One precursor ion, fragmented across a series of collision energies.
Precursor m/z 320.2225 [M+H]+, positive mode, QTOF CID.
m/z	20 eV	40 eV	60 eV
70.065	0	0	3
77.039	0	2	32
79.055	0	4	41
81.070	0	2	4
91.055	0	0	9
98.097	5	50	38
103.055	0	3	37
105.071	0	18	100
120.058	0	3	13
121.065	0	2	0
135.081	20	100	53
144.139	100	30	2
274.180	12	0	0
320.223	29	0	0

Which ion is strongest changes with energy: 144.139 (C8H18NO+) at the low end, 105.071 (C8H9+) at the high end.
- Product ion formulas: 274.180 C17H24NO2+; 144.139 C8H18NO+; 135.081 C9H11O+; 120.058 C8H8O+; 105.071 C8H9+; 103.055 C8H7+; 98.097 C6H12N+; 79.055 C6H7+
- From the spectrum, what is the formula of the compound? C19H29NO3
- Output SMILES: N1(C(=O)CC(C)c2ccccc2OC)CCCCC1COCC
- Name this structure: 1-[2-(ethoxymethyl)piperidin-1-yl]-3-(2-methoxyphenyl)butan-1-one
